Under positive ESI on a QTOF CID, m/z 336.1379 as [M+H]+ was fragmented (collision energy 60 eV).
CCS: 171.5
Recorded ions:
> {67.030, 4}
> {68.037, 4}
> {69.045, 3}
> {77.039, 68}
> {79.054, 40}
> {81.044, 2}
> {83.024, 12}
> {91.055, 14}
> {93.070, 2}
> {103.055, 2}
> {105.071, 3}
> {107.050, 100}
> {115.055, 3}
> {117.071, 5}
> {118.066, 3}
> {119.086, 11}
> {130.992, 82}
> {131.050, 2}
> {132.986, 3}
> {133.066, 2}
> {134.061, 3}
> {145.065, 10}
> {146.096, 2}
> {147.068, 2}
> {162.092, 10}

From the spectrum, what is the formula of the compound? C16H21N3O3S. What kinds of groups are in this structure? sulfonamide, benzene ring, pyrazole. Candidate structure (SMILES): CC1CN(S(=O)(=O)c2cnn(C(C)C)c2)Cc2ccccc2O1.
